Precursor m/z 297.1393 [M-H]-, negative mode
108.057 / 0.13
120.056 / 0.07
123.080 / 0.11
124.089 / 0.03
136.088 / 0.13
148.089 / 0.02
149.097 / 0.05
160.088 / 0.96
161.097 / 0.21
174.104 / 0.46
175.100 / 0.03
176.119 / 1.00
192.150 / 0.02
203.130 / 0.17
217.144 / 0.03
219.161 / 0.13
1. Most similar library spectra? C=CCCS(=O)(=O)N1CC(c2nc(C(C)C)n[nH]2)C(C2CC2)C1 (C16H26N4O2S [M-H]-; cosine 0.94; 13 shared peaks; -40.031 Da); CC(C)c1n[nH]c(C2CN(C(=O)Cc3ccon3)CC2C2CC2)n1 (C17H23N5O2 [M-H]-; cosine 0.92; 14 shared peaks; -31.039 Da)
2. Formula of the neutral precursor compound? C13H22N4O2S
3. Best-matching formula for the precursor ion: C13H21N4O2S-
4. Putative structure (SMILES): CS(=O)(=O)N1CC(c2nc(C(C)C)n[nH]2)C(C2CC2)C1
5. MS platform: Bruker timsTOF Pro 2
6. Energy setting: 60 eV
7. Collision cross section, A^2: 179.8
